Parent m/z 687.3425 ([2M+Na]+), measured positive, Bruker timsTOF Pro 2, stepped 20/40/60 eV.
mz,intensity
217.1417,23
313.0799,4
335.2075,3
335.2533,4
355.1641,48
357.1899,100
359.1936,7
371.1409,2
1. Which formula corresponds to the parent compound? C16H21FN6O
2. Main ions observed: 217.1417 C10H18N4Na+
3. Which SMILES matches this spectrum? C1CN(CC)C(c2nccn2C)CN1C(=O)Nc1ccncc1F
